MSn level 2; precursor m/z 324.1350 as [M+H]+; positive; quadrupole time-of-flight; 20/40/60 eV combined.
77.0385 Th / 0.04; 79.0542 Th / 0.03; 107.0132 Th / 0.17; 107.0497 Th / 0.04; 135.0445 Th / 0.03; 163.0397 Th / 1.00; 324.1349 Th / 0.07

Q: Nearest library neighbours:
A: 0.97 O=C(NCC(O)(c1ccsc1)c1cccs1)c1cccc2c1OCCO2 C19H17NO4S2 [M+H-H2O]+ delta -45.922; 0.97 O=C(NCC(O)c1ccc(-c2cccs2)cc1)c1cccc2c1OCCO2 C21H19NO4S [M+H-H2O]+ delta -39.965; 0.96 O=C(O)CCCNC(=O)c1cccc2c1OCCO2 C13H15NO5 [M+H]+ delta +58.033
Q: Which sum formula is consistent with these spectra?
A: C18H17N3O3
Q: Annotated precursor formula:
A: C18H18N3O3+
Q: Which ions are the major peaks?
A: 163.0397 C9H7O3+, 135.0445 C8H7O2+, 107.0497 C7H7O+, 107.0132 C6H3O2+, 77.0385 C6H5+
Q: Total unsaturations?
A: 12
Q: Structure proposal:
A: N#CCCN(Cc1ccccn1)C(=O)c1cccc2c1OCCO2
